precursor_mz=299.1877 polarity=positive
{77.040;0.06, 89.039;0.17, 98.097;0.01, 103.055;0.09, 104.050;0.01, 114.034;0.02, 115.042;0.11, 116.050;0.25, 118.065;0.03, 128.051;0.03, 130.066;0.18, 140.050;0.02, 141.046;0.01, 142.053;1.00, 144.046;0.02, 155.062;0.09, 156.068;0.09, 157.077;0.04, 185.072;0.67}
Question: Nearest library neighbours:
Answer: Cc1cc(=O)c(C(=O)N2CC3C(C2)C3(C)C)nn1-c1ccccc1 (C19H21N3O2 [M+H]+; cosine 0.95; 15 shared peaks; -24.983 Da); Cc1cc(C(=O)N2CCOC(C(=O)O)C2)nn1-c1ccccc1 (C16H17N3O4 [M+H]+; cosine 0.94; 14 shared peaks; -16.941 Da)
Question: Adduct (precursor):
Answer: [M+H]+
Question: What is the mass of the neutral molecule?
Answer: 298.1794
Question: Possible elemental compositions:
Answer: C17H22N4O (+3.6 ppm), C11H24F2N4O3 (-4.1 ppm), C9H26N6O3S (+5.7 ppm), C14H26N4OS (-7.7 ppm), C16H26O5 (+8.0 ppm); 16 CHNOPSFCl formulas within 10 ppm
Question: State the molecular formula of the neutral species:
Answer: C17H22N4O
Question: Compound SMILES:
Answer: Cc1cc(C(=O)N2CCC(N)CC2C)nn1-c1ccccc1
Question: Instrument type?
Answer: Bruker timsTOF Pro 2
Question: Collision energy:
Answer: 60 eV
Question: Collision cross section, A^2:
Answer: 175.1
